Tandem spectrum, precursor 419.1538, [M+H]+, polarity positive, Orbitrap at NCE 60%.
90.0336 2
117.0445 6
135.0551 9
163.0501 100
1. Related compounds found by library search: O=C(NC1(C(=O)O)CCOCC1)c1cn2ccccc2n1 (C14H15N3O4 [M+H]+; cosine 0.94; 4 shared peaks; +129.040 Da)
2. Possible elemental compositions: C13H27ClN4O9 (-0.3 ppm), C23H22N4O2S (+0.4 ppm), C10H21F3N10O3S (-1.4 ppm), C18H22F4N4OS (+3.5 ppm), C16H26ClF3N2O5 (-4.1 ppm); 90 CHNOPSFCl formulas within 5 ppm
3. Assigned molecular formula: C23H22N4O2S
4. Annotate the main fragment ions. 117.0445 C7H5N2+
5. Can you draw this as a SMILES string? COc1ccccc1-c1csc(C2CCN(C(=O)c3cn4ccccc4n3)CC2)n1
